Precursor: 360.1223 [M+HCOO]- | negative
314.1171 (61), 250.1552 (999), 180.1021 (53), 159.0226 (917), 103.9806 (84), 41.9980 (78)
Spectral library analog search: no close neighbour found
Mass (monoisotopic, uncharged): 315.1253
Which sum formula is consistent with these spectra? C13H21N3O4S
Annotated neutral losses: CH2O2 (formic acid from the adduct) to 314.1171
SMILES: CC1CCC(O)(c2nc(CS(=O)(=O)NC3CC3)no2)CC1
Which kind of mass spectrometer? Orbitrap ID-X
Which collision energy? 20% (normalized)
